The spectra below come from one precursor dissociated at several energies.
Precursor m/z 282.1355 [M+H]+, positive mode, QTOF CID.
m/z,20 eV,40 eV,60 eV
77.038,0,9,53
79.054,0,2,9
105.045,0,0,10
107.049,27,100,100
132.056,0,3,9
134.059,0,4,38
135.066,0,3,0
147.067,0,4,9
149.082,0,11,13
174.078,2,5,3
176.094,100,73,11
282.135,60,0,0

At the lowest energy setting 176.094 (C8H10N5+) is the base peak; at the highest, 107.049 (C7H7O+) is.
1. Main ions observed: 176.094 C8H10N5+; 134.059 C8H8NO+; 107.049 C7H7O+; 77.038 C6H5+
2. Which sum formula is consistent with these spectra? C15H15N5O
3. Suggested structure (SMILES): CN(Cc1ccc(O)cc1)c1ncnc2nc(N)ccc12
